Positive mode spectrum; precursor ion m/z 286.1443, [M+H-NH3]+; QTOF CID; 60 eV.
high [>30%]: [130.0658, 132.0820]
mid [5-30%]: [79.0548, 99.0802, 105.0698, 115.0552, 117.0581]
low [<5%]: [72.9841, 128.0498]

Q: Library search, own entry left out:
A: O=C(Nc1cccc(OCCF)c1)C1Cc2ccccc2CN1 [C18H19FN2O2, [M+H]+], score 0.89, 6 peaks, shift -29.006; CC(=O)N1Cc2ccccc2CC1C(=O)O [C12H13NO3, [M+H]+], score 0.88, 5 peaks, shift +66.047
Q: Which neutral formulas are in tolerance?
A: C17H22N2O3 (+1.8 ppm), C11H24F2N2O5 (-5.8 ppm), C10H19FN8O2 (+6.9 ppm); 21 CHNOPSFCl formulas within 10 ppm
Q: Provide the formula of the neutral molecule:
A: C17H22N2O3
Q: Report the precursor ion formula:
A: C17H20NO3+
Q: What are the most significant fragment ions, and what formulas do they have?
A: 132.0820 C9H10N+; 130.0658 C9H8N+; 117.0581 C8H7N+; 115.0552 C9H7+; 105.0698 C8H9+
Q: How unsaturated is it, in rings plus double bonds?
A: 8
Q: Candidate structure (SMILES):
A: CC1CC(C)C(C(=O)N2Cc3ccccc3CC2C(N)=O)O1
